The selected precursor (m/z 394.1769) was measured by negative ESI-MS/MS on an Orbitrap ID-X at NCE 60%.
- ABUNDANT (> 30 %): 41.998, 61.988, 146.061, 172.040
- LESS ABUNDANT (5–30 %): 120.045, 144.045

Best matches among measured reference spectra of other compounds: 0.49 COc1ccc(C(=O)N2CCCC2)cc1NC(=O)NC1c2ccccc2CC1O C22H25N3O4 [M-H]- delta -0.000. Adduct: [M-H]-. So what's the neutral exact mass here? 395.1845. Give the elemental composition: C22H25N3O4. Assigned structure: O=C(NC1CCN(C(=O)c2ccoc2)CC1)C1CCCN1C(=O)c1ccccc1.
